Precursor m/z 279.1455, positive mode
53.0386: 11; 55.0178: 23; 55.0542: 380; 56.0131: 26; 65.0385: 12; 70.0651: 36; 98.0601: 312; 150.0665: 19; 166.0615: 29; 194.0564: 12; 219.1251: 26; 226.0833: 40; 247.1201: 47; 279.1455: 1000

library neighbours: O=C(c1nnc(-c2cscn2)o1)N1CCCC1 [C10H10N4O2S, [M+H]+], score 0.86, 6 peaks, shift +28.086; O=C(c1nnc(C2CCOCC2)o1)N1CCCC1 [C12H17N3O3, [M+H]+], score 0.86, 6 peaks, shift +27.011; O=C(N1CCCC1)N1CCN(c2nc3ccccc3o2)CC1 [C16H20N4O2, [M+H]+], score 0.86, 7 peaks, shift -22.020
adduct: [M+H]+
formula: C13H18N4O3
precursor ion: C13H19N4O3+
groups: ester, amide, methoxy, pyrrolidine
smiles: COC(=O)C1CCc2nnc(C(=O)N3CCCC3)n2C1
instrument: Orbitrap ID-X
collision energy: merged NCE 20/45/60
